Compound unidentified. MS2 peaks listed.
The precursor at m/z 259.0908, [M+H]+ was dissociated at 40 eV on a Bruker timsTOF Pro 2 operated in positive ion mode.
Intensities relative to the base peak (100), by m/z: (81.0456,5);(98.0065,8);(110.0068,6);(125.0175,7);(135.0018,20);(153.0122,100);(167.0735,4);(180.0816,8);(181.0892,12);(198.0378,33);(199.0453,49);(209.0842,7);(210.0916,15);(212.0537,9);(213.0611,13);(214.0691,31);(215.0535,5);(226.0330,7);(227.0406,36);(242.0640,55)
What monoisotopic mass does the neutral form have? 258.0827
State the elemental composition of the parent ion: C14H15N2OS+
Fragment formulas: 242.0640 C14H12NOS+, 199.0453 C12H9NS+, 153.0122 C6H5N2OS+
Give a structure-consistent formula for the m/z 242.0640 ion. C14H12NOS+
So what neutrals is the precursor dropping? H3N (ammonia) to 242.0640
Molecular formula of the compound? C14H14N2OS
Sum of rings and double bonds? 9
Substructure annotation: amide; benzene ring; pyridine
Predicted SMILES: Cc1ccc(Sc2ncccc2C(N)=O)cc1C
